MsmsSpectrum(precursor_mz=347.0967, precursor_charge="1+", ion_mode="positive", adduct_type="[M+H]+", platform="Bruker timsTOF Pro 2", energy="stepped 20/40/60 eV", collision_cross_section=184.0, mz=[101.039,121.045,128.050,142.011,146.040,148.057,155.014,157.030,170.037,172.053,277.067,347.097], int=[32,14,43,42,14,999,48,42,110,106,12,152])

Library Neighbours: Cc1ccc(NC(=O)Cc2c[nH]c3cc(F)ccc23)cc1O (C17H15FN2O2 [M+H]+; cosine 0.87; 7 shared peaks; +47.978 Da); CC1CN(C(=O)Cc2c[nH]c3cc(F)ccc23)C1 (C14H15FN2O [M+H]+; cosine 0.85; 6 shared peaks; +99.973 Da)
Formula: C18H16ClFN2O2
Precursor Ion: C18H17ClFN2O2+
Smiles: COc1ccc(N(C)C(=O)Cc2c[nH]c3cc(F)ccc23)cc1Cl
